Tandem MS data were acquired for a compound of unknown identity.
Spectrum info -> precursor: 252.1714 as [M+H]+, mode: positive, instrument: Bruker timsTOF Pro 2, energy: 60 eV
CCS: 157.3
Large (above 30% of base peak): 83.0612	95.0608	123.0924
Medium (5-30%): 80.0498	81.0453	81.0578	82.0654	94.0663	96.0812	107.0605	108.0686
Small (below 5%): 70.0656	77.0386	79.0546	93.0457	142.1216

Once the [M+H]+ adduct is accounted for, M = 252.1714 - 1.0073 = 251.1641 Da.
Even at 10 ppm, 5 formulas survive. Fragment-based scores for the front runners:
C10H22FN3O3 -1.6 ppm, 3%
C13H21N3O2 +3.0 ppm, 100%
C11H26NO3P -3.6 ppm, 27%
C8H22ClN7 +6.4 ppm, 1%
The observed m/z 83.0612 matches C4H7N2+, which is contained in C13H21N3O2 and absent from C11H26NO3P.
Fragment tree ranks C13H21N3O2 first (+3.0 ppm, RDBE 5).
Can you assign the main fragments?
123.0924 C7H11N2+, loss of C6H11NO2
107.0605 C6H7N2+, loss of C7H15NO2
96.0812 C6H10N+, loss of C7H12N2O2
83.0612 C4H7N2+, loss of C9H15NO2
82.0654 C5H8N+, loss of C8H14N2O2
81.0578 C5H7N+, loss of C8H15N2O2
80.0498 C5H6N+, loss of C8H16N2O2
The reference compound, Cn1cc(C(C)(C)C(=O)N2CC(C)(CO)C2)cn1, has the formula C13H21N3O2.
